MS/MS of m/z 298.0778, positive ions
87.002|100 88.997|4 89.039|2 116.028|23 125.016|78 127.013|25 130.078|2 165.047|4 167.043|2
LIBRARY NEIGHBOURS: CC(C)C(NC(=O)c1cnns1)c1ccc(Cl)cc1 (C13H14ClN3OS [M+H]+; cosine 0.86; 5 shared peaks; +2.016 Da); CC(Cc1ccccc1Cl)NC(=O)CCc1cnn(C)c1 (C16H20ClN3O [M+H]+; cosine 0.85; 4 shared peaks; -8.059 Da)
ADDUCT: [M+H]+
FORMULA: C13H16ClN3OS
PRECURSOR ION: C13H17ClN3OS+
DIAGNOSTIC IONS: 125.016 = chlorobenzyl
RDBE: 7
GROUPS: alcohol; secondary amine; benzene ring; aryl chloride
SMILES: CC(CO)(Cc1ccc(Cl)cc1)NCc1nncs1
INSTRUMENT: Bruker timsTOF Pro 2
COLLISION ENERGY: 40 eV
CCS: 167.0
